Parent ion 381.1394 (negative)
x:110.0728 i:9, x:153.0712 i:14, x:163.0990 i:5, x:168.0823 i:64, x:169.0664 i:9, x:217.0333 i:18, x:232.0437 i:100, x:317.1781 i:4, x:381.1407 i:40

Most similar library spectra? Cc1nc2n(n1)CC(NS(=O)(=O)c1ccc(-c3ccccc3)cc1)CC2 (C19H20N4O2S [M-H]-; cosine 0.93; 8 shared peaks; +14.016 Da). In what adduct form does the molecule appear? [M-H]-. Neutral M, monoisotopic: 382.1463. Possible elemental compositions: C20H19F5N2 (-0.4 ppm), C20H22N4O2S (+0.9 ppm), C16H25ClF2N2O4 (-1.1 ppm), C25H19FN2O (-3.8 ppm), C23H18N4O2 (+9.7 ppm); 112 CHNOPSFCl formulas within 10 ppm. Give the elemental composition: C20H22N4O2S. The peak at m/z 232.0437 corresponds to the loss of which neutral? C8H11N3. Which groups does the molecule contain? sulfonamide, benzene ring. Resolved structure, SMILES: c1(-c2ccc(S(=O)(=O)NC3CCc4nc(CC)nn4C3)cc2)ccccc1. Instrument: Bruker timsTOF Pro 2. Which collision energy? 40 eV. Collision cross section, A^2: 201.2.
